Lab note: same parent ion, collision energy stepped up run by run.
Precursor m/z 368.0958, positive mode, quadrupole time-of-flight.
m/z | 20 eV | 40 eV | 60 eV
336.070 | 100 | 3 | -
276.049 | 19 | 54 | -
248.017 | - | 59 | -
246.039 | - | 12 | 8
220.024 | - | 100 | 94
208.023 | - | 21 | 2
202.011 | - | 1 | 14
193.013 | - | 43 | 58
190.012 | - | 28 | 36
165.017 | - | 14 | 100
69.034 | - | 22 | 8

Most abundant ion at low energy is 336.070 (C16H15FNO4S+); at high energy it is 165.017 (C9H6FS+).
ADDUCT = [M+H]+
FRAGMENTS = 336.070 C16H15FNO4S+; 276.049 C14H11FNO2S+; 248.017 C12H7FNO2S+; 246.039 C13H9FNOS+; 208.023 C10H7FNOS+; 202.011 C11H5FNS+; 190.012 C10H5FNS+; 165.017 C9H6FS+
FORMULA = C17H18FNO5S
SMILES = COCc1c(C(=O)NC2(C(=O)OC)CCOC2)sc2cccc(F)c12
